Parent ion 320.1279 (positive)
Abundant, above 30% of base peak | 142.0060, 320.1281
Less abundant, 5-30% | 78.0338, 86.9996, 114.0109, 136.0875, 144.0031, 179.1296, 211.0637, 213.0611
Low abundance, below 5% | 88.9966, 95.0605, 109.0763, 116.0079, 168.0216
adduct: [M+H]+
formula: C15H18ClN5O
precursor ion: C15H19ClN5O+
fragments: 211.0637 C10H12ClN2O+; 179.1296 C9H15N4+; 142.0060 C6H5ClNO+; 136.0875 C7H10N3+; 114.0109 C5H5ClN+
smiles: c1(C(=O)N2CCN(c3ccnc(C)n3)CC2)cc(Cl)cn1C
name: 4-[4-(4-chloro-1-methyl-1H-pyrrole-2-carbonyl)piperazin-1-yl]-2-methylpyrimidine
instrument: Bruker timsTOF Pro 2
collision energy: stepped 20/40/60 eV
ccs: 181.8
